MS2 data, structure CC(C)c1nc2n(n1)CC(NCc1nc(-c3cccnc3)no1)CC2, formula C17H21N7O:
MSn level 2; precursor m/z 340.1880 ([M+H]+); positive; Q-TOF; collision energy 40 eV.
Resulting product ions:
(68.050 5) [C4H6N+]
(93.045 3) [C5H5N2+]
(95.061 3) [C5H7N2+]
(97.076 3)
(112.087 3) [C5H10N3+]
(120.056 100) [C6H6N3+]
(122.072 5) [C6H8N3+]
(132.055 2) [C7H6N3+]
(138.103 12) [C7H12N3+]
(150.103 3) [C8H12N3+]
(152.118 3) [C8H14N3+]
(162.103 3) [C9H12N3+]
(164.119 67) [C9H14N3+]
(166.134 3) [C9H16N3+]
(193.146 48) [C10H17N4+]
(340.188 3) [C17H22N7O+]
